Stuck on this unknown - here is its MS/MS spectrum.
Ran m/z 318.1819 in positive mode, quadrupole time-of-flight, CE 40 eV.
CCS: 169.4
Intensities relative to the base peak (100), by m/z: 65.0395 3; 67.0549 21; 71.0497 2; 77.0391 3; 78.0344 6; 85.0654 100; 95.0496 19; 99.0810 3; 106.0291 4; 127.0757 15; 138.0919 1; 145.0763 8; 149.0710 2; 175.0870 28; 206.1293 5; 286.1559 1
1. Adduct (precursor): [M+H]+
2. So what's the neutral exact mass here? 317.1739
3. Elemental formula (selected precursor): C17H24N3O3+
4. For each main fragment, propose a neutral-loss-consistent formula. 175.0870 C10H11N2O+; 145.0763 C9H9N2+; 127.0757 C7H11O2+; 106.0291 C6H4NO+; 95.0496 C6H7O+; 85.0654 C5H9O+; 78.0344 C5H4N+; 67.0549 C5H7+
5. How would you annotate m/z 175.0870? C10H11N2O+
6. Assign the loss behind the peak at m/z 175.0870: C7H13NO2
7. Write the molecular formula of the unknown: C17H23N3O3
8. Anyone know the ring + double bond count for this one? 8
9. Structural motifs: amide; methoxy; pyridine; piperazine
10. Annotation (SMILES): COCCC1(C(=O)N2CCN(C(=O)c3ccccn3)CC2)CC1
